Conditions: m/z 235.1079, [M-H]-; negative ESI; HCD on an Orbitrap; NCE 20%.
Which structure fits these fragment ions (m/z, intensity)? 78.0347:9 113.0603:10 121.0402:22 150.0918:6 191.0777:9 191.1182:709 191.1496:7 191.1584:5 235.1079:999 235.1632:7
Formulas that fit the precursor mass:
C10H18F2N2S (-3.0 ppm), C12H19ClF2 (+3.6 ppm), C12H16N2O3 (-3.9 ppm); 5 CHNOPSFCl formulas within 5 ppm
Neutral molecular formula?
C12H16N2O3
In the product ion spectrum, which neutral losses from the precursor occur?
CO2 (carbon dioxide) to 191.1182
Unsaturation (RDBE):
6
Proposed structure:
CC(C)C(C)(NC(=O)c1cccnc1)C(=O)O
